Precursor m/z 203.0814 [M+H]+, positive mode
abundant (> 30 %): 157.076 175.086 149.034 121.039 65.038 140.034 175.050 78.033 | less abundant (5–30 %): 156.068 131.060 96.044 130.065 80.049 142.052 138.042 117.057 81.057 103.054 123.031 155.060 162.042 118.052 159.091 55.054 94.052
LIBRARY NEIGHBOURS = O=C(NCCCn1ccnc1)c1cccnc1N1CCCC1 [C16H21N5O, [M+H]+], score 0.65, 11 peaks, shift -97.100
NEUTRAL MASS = 202.0742
FORMULA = C11H10N2O2
SMILES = O=C(O)c1ccc2nc(C3CC3)cn2c1
INSTRUMENT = Orbitrap ID-X
COLLISION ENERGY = 60% (normalized)
